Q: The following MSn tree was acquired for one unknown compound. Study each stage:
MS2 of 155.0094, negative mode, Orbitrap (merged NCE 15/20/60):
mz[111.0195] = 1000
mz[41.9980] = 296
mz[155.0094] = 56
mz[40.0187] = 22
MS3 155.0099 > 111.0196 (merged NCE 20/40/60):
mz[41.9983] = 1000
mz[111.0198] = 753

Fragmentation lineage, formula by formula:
C5H3N2O4- -(CO2)-> C4H3N2O2-
- Which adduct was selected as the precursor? [M-H]-
- What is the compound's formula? C5H4N2O4
- Tentative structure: OC(=O)c1cc(=O)[nH]c(=O)[nH]1
- Structure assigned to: Orotate
